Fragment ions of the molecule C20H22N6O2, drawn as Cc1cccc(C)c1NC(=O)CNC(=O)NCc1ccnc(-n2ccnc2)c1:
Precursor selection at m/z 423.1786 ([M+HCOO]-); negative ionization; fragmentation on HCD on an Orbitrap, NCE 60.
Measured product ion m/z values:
strong (>30%): 120.081 [C8H10N-] 159.092 [C10H11N2-] 177.103 [C10H13N2O-]
medium (5-30%): 41.998 [CNO-] 130.066 [C9H8N-]
weak (<5%): 198.054 [C10H6N4O-]
